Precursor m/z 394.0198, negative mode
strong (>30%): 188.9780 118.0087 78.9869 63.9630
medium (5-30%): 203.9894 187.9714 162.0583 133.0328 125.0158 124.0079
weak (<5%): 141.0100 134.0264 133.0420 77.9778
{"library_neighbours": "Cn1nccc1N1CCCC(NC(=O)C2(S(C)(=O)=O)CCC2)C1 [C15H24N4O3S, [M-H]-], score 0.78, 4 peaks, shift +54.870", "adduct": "[M-H]-", "candidate_formulas": "C14H16Cl2FN3O3S (-0.7 ppm), C14H18ClNO6S2 (+1.7 ppm), C11H17Cl2F2N3O4S (-3.6 ppm), C12H15ClFN5O3S2 (-4.6 ppm); 201 CHNOPSFCl formulas within 10 ppm", "formula": "C14H18ClNO6S2", "precursor_ion": "C14H17ClNO6S2-", "fragments": "203.9894 C7H7ClNO2S-; 188.9780 C7H6ClO2S-; 162.0583 C6H12NO2S-; 133.0328 C5H9O2S-; 125.0158 C7H6Cl-; 78.9869 CH3O2S-; 63.9630 O2S-", "smiles": "Cc1c(Cl)cc(S(=O)(=O)N2CCC(CS(C)(=O)=O)C2)cc1C(=O)O", "instrument": "Bruker timsTOF Pro 2", "collision_energy": "60 eV", "ccs": "178.2"}
